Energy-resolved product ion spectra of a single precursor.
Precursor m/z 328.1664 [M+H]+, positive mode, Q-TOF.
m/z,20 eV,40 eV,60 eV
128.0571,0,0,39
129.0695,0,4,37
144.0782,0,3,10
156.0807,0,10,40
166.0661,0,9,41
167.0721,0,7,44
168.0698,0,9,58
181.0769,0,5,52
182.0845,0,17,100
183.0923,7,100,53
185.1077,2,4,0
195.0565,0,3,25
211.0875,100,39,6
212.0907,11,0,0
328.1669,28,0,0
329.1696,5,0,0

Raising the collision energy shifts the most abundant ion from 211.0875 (C13H11N2O+) to 182.0845 (C12H10N2+).
fragments	211.0875 C13H11N2O+; 195.0565 C12H7N2O+; 183.0923 C12H11N2+; 182.0845 C12H10N2+; 181.0769 C12H9N2+; 168.0698 C11H8N2+; 166.0661 C12H8N+
formula	C18H21N3O3
smiles	O=C(NCC1CCOCO1)c1cnn(-c2ccccc2)c1C1CC1
